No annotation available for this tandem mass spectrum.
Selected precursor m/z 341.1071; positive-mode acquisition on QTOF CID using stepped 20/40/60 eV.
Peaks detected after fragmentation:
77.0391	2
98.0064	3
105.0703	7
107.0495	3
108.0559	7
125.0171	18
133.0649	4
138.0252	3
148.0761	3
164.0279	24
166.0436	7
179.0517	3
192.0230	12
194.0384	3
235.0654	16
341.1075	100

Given [M+H]+, one obtains M = 341.1071 - 1.0073 = 340.0998 Da.
Formula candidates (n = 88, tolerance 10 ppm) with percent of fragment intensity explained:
C10H16N10S2 -0.8 ppm, 100%
C11H15F3N4O5 +1.1 ppm, 100%
C17H16N4O2S +1.3 ppm, 100%
In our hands C17H16N4O2S and C10H16N10S2 covered the product ions equally; we went with C17H16N4O2S (+1.3 ppm, RDBE 12).
Fragment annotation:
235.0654 C10H11N4OS+, loss of C7H6O
192.0230 C8H6N3OS+, loss of C9H11NO
166.0436 C7H8N3S+, loss of C10H9NO2
164.0279 C7H6N3S+, loss of C10H11NO2
133.0649 C9H9O+, loss of C8H8N4OS
125.0171 C5H5N2S+, loss of C12H12N2O2
105.0703 C8H9+, loss of C9H8N4O2S
Suggested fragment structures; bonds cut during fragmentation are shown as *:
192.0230 *C(=O)c1cnc(-c2cnn(C)c2)s1
166.0436 *c1cnc(-c2cnn(C)c2)s1
164.0279 *c1cnc(-c2cnn(C)c2)s1
133.0649 *CCOc1ccccc1C*
ID: Cn1cc(-c2ncc(C(=O)N3CCOc4ccccc4C3)s2)cn1  FORMULA: C17H16N4O2S
